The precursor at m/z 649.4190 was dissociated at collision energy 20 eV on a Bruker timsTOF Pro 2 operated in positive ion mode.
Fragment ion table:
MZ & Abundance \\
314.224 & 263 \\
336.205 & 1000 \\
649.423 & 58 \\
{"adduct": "[2M+Na]+", "neutral_mass": "313.2154", "formula": "C19H27N3O"}
